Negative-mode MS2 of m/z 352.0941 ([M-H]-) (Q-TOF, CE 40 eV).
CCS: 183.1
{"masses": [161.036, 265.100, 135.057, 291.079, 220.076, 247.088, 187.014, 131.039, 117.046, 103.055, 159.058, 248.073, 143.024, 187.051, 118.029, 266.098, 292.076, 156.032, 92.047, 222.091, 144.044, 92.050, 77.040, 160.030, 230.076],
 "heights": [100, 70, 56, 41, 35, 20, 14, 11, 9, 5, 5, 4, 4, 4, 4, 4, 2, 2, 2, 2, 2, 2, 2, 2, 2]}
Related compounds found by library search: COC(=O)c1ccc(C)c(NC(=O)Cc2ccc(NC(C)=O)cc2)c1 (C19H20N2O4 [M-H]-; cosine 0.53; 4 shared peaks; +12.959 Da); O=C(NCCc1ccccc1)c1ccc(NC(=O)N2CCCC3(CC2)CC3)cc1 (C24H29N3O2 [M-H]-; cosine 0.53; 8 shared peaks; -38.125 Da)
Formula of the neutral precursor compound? C18H15N3O5
Top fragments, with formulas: 265.100 C16H13N2O2-, 161.036 C8H5N2O2-, 135.057 C7H7N2O-
Give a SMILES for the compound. NC(=O)NC(=O)c1cccc(NC(=O)C2Cc3ccccc3C(=O)O2)c1
Name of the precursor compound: N-{3-[(carbamoylamino)carbonyl]phenyl}-1-oxo-3,4-dihydro-1H-2-benzopyran-3-carboxamide
